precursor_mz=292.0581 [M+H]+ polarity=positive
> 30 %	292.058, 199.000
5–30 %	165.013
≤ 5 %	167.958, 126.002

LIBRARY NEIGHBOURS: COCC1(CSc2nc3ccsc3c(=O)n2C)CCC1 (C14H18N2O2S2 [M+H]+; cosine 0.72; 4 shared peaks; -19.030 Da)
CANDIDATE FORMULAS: C9H10FN3O7 (+1.9 ppm), C13H13N3OS2 (+2.8 ppm), C17H9NO4 (-8.0 ppm), C21H6FN (+8.2 ppm); 52 CHNOPSFCl formulas within 10 ppm
FORMULA: C13H13N3OS2
FRAGMENTS: 199.000 C7H7N2OS2+, 165.013 C7H5N2OS+
SMILES: Cn1c(SC2CCC(C#N)C2)nc2ccsc2c1=O
INSTRUMENT: Bruker timsTOF Pro 2
COLLISION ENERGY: 20 eV
CCS: 159.7
